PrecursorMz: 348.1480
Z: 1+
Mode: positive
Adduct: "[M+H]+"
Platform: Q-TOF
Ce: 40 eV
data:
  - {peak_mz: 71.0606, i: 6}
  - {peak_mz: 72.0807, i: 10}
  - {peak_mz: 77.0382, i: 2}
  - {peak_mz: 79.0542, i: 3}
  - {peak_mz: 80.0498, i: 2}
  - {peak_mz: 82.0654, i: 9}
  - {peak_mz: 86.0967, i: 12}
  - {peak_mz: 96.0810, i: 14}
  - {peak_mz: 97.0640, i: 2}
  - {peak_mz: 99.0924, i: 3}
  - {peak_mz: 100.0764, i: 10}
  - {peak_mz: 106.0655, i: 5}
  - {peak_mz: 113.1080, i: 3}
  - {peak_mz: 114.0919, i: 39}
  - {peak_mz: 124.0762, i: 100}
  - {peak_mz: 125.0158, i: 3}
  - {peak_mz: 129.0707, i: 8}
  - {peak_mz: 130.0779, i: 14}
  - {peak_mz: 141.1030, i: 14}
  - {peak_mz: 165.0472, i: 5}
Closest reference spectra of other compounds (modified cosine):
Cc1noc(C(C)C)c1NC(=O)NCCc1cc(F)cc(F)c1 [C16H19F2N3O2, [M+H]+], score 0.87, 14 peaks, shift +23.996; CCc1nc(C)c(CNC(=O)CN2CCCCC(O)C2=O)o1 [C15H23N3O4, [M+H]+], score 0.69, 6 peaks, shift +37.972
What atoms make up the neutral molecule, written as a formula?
C18H22ClN3O2
How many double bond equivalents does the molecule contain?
9
Tentative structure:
C1(c2ccc(Cl)cc2)CC(NC(=O)Nc2c(C)noc2C(C)C)C1
